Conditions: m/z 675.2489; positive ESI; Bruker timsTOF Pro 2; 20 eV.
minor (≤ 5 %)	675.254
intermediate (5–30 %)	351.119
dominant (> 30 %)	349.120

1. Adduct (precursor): [2M+Na]+
2. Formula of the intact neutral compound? C15H22N2O4S
3. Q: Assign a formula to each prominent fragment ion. 349.120 C15H22N2NaO4S+
